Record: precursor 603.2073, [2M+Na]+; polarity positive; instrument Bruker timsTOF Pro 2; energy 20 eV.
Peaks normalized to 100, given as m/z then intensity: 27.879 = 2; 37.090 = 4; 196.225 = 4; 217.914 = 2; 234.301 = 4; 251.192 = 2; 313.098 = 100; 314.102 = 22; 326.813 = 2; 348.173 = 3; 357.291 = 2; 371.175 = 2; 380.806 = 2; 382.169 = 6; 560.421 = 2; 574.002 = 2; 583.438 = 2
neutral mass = 290.1089
formula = C15H18N2O2S
precursor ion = C30H36N4NaO4S2+
fragments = 313.098 C15H18N2NaO2S+
